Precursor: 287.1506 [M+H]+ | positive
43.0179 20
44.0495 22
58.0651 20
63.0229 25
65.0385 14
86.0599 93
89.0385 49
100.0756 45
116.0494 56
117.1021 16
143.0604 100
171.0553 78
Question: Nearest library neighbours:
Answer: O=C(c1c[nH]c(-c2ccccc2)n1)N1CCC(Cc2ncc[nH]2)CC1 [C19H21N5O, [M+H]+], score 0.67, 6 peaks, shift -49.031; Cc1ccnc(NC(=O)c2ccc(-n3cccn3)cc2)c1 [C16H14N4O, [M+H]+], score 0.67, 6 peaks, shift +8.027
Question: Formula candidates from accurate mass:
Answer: C15H18N4O2 (+1.2 ppm), C10H21F3N4S (-2.0 ppm), C9H24Cl2N6 (-2.2 ppm), C12H19FN4O3 (-2.8 ppm); 11 CHNOPSFCl formulas within 5 ppm
Question: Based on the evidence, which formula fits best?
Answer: C15H18N4O2
Question: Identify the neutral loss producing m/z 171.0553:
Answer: C5H12N2O
Question: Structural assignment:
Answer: CC(=O)NCCN(C)C(=O)c1ccccc1-c1ncc[nH]1
Question: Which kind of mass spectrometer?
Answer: Orbitrap ID-X, MSn scans merged into one pseudo-MS2
Question: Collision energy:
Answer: NCE 15/20/30/40/60 merged
